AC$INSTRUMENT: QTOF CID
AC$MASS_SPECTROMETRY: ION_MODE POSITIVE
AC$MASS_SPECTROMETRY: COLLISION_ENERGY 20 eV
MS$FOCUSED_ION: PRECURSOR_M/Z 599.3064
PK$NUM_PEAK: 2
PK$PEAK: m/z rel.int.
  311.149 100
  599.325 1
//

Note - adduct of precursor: [2M+Na]+. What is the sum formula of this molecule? C15H20N4O2. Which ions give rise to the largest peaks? 311.149 C15H20N4NaO2+. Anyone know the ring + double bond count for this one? 8.
